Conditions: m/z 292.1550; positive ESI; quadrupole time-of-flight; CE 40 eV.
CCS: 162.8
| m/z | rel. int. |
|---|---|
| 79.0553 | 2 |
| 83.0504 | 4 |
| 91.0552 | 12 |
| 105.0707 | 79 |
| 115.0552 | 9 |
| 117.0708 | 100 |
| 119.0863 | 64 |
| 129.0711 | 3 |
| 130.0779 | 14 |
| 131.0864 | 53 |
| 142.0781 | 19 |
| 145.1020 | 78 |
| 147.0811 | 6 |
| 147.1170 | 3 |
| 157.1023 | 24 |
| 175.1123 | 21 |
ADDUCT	[M+H]+
NEUTRAL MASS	291.1471
PRECURSOR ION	C16H22NO4+
FRAGMENTS	145.1020 C11H13+, 131.0864 C10H11+, 119.0863 C9H11+, 117.0708 C9H9+, 105.0707 C8H9+
FORMULA	C16H21NO4
RDBE	7
GROUPS	carboxylic acid, amide, benzene ring
SMILES	Cc1ccc(C2(C(=O)N(C)CC(=O)O)CCOCC2)cc1
NAME	2-{N-methyl-1-[4-(4-methylphenyl)oxan-4-yl]formamido}acetic acid
